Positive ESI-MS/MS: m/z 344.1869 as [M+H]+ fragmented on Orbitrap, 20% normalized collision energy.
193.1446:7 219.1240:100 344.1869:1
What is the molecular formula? C18H22FN5O. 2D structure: Cc1ccc(N2CCCC(NC(=O)NCc3cccc(F)c3)C2)nn1.
